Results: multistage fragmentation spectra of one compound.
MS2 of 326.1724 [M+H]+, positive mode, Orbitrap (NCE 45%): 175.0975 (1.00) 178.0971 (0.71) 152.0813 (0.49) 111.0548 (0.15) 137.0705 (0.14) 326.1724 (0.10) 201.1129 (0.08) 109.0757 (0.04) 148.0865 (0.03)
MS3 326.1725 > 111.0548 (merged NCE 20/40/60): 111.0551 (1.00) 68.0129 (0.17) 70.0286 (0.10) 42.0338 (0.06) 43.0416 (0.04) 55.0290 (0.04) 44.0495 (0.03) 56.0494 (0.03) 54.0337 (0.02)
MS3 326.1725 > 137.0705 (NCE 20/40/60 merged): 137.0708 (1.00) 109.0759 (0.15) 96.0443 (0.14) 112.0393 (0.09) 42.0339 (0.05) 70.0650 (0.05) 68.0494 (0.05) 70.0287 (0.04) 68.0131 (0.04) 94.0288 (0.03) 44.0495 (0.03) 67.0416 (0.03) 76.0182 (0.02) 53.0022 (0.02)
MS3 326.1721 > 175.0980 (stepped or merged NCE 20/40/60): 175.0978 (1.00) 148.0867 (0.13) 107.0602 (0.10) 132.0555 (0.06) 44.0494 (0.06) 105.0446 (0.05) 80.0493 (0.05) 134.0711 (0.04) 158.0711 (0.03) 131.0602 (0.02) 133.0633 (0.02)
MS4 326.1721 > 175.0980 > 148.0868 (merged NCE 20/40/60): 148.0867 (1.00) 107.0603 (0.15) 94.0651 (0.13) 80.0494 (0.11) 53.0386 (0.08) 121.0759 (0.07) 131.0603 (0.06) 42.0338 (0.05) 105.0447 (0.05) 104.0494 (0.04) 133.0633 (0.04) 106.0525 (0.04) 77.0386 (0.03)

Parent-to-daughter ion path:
C16H20N7O+ -(C11H13N5)-> C5H7N2O+
C16H20N7O+ -(C9H11N5)-> C7H9N2O+
C16H20N7O+ -(C7H9N3O)-> C9H11N4+ -(CHN)-> C8H10N3+
Q: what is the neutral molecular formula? C16H19N7O. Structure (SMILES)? COc1cc(N2CCN(c3ncnc4cc(C)[nH]c34)CC2)ncn1.
